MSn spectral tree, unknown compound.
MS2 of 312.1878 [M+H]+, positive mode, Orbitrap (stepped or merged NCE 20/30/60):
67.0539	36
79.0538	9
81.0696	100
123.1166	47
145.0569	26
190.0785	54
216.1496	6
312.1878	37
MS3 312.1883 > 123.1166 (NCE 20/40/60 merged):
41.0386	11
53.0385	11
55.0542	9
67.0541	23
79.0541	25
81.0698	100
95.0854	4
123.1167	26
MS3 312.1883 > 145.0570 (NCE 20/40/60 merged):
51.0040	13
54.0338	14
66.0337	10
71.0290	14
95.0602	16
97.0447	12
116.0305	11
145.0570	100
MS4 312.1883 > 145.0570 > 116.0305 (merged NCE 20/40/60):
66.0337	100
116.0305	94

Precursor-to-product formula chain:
C16H24F2N3O+ -(C7H9F2N3O)-> C9H15+
C16H24F2N3O+ -(C10H17NO)-> C6H7F2N2+ -(CH3N)-> C5H4F2N+
1. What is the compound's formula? C16H23F2N3O
2. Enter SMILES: Cc1cc(C(F)F)nn1CC(=O)NC(C)C1CC2CCC1C2
